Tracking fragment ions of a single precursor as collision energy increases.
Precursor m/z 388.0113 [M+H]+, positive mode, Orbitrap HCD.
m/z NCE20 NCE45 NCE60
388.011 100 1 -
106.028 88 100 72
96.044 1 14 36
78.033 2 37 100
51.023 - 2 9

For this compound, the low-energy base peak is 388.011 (C17H15BrN3OS+) and the high-energy base peak is 78.033 (C5H4N+).
{"fragments": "106.028 C6H4NO+, 78.033 C5H4N+", "formula": "C17H14BrN3OS", "class": "Organosulfur compounds > Thioethers > Aryl thioethers", "smiles": "Cc1nn(C(=O)c2cccnc2)c(C)c1Sc1ccc(Br)cc1"}
